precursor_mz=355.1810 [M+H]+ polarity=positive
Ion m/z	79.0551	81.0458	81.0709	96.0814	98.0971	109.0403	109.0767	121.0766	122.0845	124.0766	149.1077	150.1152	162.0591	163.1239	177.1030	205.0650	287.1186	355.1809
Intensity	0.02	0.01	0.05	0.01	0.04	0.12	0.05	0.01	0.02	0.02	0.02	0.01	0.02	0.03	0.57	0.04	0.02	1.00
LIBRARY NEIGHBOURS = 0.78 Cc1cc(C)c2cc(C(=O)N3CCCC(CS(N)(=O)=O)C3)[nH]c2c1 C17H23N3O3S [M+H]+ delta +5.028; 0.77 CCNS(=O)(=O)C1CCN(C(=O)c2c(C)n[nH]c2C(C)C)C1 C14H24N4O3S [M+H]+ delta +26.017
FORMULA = C16H26N4O3S
FRAGMENTS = 177.1030 C10H13N2O+, 109.0767 C6H9N2+, 109.0403 C5H5N2O+, 98.0971 C6H12N+, 81.0709 C6H9+
SMILES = Cn1nc(C2CCCC2)cc1C(=O)N1CCCC(CS(N)(=O)=O)C1
INSTRUMENT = Bruker timsTOF Pro 2
COLLISION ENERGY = stepped 20/40/60 eV
CCS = 181.6
